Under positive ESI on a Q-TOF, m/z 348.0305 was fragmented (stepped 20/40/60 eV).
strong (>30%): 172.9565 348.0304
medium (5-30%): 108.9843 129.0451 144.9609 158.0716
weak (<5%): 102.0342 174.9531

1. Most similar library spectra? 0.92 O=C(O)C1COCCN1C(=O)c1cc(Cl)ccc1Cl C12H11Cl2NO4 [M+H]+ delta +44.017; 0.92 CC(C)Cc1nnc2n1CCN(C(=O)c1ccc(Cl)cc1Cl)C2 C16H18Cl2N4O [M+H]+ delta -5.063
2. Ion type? [M+H]+
3. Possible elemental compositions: C16H11Cl2N3O2 (+1.1 ppm), C11H16ClF2NO3S2 (+1.2 ppm), C19H9NO4S (-5.8 ppm), C9H14ClNO11 (-6.7 ppm); 122 CHNOPSFCl formulas within 10 ppm
4. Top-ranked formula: C16H11Cl2N3O2
5. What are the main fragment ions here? 172.9565 C7H3Cl2O+, 144.9609 C6H3Cl2+, 108.9843 C6H2Cl+
6. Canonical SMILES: c1(Cl)cccc(Cl)c1C(=O)OCc1nc(N)c2ccccc2n1
7. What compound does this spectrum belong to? (4-aminoquinazolin-2-yl)methyl 2,6-dichlorobenzoate
